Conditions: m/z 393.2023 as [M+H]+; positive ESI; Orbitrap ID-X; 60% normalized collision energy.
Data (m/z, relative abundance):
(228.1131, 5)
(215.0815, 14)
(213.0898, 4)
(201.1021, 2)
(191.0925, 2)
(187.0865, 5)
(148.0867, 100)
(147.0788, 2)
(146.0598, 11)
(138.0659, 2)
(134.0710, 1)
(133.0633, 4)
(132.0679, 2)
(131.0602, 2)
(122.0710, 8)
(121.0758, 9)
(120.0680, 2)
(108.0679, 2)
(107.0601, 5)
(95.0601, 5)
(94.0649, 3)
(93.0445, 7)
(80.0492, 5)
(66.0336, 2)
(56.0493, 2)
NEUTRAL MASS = 392.1961
PRECURSOR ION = C21H25N6O2+
FRAGMENTS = 215.0815 C12H11N2O2+, 148.0867 C8H10N3+, 122.0710 C6H8N3+, 121.0758 C7H9N2+, 93.0445 C5H5N2+
FORMULA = C21H24N6O2
RDBE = 13
GROUPS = amide; methoxy; aniline nitrogen; benzene ring; pyrazole
SMILES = COc1cccc(-c2cc(C(=O)N(C)C3CN(c4ccc(C)nn4)C3)n(C)n2)c1
